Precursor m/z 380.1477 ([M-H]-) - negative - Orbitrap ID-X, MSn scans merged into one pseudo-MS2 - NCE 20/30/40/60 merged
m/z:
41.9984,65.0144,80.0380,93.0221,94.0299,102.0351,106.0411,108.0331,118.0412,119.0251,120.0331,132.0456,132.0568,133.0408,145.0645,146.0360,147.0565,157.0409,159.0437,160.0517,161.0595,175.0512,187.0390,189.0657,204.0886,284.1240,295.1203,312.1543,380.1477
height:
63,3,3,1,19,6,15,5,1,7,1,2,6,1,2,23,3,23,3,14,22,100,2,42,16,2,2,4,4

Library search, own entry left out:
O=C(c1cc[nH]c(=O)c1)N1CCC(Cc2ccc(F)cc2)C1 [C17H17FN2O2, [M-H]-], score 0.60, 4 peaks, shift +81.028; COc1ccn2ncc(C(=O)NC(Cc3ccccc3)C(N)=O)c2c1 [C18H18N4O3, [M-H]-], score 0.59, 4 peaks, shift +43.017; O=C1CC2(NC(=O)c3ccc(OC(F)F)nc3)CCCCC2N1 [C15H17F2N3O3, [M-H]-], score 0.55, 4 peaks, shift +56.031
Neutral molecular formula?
C18H19N7O3
What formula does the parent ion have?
C18H18N7O3-
Formula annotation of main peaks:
204.0886 C9H10N5O-, 175.0512 C9H7N2O2-, 160.0517 C8H6N3O-, 157.0409 C9H5N2O-, 41.9984 CNO-
Substructure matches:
amide; methoxy; urea; benzene ring
Tentative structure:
n1nnn(-c2cc(NC(=O)NCc3cccc(C(N)=O)c3)ccc2OC)c1C
